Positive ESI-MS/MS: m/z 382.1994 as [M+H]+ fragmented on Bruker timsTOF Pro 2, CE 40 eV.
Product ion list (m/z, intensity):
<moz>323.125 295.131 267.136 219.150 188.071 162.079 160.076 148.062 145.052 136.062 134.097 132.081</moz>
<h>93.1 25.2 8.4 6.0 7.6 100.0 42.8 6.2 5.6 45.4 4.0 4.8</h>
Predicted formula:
C19H23N7O2
Putative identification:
5-[2-(6-amino-9H-purin-9-yl)propanamido]-2-methyl-N-(propan-2-yl)benzamide
Resolved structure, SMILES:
Cc1ccc(NC(=O)C(C)n2cnc3c(N)ncnc32)cc1C(=O)NC(C)C
